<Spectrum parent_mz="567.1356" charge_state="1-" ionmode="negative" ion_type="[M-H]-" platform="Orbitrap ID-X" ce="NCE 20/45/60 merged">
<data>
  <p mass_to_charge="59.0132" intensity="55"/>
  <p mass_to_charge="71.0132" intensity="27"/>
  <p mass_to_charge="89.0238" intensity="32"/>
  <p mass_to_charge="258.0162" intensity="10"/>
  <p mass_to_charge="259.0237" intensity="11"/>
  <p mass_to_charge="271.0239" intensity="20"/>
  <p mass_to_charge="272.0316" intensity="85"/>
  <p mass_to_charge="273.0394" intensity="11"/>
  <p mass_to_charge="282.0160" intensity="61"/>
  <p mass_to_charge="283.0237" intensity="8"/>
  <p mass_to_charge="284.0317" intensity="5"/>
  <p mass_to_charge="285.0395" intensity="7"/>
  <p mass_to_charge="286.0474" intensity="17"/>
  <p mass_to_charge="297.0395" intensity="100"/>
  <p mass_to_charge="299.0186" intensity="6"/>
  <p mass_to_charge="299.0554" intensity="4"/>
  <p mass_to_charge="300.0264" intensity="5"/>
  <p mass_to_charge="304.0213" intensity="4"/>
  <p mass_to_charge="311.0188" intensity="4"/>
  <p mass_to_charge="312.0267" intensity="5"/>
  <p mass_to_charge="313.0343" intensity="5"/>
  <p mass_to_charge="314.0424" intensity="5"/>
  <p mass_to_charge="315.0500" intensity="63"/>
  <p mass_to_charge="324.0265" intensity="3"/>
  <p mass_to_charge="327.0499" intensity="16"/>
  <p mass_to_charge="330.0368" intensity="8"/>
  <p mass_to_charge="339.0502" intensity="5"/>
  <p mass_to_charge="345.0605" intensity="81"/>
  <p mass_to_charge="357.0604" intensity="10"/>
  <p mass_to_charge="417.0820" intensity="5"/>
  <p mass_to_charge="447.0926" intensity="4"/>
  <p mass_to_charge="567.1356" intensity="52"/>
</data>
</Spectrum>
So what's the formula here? C25H28O15
Best-matching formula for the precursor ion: C25H27O15-
Fragment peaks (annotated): 345.0605 C17H13O8-, 315.0500 C16H11O7-, 297.0395 C16H9O6-, 282.0160 C15H6O6-, 272.0316 C14H8O6-, 89.0238 C3H5O3-, 71.0132 C3H3O2-, 59.0132 C2H3O2-
Q: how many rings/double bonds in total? 12
Compound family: Organoheterocyclic compounds / Benzopyrans
Origin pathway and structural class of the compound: Shikimates and Phenylpropanoids > Xanthones > Plant xanthones
Structural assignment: COc1cc2c(=O)c3c(O)c(C4OC(CO)C(O)C(O)C4OC4OCC(O)(CO)C4O)c(O)cc3oc2cc1O
Proposed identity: Polygalaxanthone XI
Reported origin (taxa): Polygala tenuifolia
